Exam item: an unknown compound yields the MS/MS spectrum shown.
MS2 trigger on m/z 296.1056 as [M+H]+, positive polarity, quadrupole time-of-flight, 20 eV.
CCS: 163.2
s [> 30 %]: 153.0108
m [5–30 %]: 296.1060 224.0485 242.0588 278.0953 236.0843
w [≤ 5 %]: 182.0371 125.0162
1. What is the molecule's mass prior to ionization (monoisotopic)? 295.0975
2. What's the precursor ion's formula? C15H19ClNO3+
3. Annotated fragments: 242.0588 C11H13ClNO3+, 224.0485 C11H11ClNO2+, 153.0108 C8H6ClO+
4. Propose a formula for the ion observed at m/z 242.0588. C11H13ClNO3+
5. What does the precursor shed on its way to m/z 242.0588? C4H6
6. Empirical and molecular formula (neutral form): C15H18ClNO3
7. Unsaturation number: 7
8. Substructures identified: carboxylic acid, amide, benzene ring, aryl chloride
9. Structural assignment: Cc1cccc(C(=O)N(CCC(=O)O)CC2CC2)c1Cl
